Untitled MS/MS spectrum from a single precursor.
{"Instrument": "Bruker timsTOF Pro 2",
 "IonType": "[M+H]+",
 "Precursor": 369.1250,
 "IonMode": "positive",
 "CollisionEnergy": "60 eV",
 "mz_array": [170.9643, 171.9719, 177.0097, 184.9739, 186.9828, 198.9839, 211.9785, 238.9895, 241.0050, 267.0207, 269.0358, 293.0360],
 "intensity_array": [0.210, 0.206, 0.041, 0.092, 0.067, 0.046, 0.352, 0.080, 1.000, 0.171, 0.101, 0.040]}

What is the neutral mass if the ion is [M+H]+? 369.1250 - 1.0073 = 368.1177 Da.
Mass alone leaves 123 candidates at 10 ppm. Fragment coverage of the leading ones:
C11H19F2N6O4P +1.0 ppm, 91%
C17H22Cl2N4O +1.8 ppm, 95%
C16H22ClN4O2P +2.3 ppm, 94%
Coverage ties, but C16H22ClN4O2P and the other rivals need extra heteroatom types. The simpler C17H22Cl2N4O is right (+1.8 ppm; RDBE 8).
Can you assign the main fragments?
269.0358 C11H11Cl2N4+, loss of C6H12O
267.0207 C11H9Cl2N4+, loss of C6H14O
241.0050 C9H7Cl2N4+, loss of C8H16O
238.9895 C9H5Cl2N4+, loss of C8H18O
211.9785 C8H4Cl2N3+, loss of C9H19NO
Fragmentation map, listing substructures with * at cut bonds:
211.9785 *c1nnc(-c2ccc(Cl)cc2Cl)n1*
The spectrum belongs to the C17H22Cl2N4O compound CCOC1CCN(c2nnc(-c3ccc(Cl)cc3Cl)n2CC)CC1.
